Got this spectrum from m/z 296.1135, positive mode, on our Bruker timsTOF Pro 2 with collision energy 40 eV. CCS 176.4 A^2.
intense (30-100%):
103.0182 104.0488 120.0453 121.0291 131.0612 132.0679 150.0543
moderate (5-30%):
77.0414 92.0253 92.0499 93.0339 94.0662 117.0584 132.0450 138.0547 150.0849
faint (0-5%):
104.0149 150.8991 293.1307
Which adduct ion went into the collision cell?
[M+H]+
Neutral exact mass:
295.1069
So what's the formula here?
C15H13N5O2
Any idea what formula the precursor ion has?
C15H14N5O2+
Note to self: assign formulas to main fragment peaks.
150.0543 C8H8NO2+; 121.0291 C7H5O2+; 120.0453 C7H6NO+; 104.0488 C7H6N+; 103.0182 C7H3O+
Structure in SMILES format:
NC(=O)c1ccc(OCc2nnnn2-c2ccccc2)cc1
Identify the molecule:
4-[(1-phenyl-1H-1,2,3,4-tetrazol-5-yl)methoxy]benzamide
